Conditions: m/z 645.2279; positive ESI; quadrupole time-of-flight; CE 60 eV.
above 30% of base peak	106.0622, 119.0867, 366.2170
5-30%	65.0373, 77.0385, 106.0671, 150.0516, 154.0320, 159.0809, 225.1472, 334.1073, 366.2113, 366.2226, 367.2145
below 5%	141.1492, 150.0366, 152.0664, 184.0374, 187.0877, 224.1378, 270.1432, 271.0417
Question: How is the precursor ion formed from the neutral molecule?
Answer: [2M+Na]+
Question: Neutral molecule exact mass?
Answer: 311.1191
Question: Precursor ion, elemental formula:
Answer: C30H42N2NaO8S2+
Question: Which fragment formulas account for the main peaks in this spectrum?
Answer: 119.0867 C9H11+; 106.0671 C4H12NS+; 106.0622 C5H9NNa+
Question: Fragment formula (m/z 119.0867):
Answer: C9H11+
Question: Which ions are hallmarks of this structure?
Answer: 77.0385 = phenyl
Question: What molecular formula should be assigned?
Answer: C15H21NO4S
Question: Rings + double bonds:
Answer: 6
Question: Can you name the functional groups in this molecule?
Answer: carboxylic acid; sulfonamide; benzene ring; pyrrolidine
Question: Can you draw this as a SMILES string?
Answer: CCc1ccc(CS(=O)(=O)N2C(C)CCC2C(=O)O)cc1
